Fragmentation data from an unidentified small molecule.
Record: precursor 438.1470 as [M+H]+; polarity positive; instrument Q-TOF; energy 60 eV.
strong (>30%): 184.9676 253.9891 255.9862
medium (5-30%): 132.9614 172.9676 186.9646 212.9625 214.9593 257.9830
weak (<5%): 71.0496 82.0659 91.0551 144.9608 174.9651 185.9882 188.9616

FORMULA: C20H25Cl2N5O2
SMILES: Cc1nc(C(=O)N2CCC(C3OCCCC3N)CC2)nn1-c1c(Cl)cccc1Cl
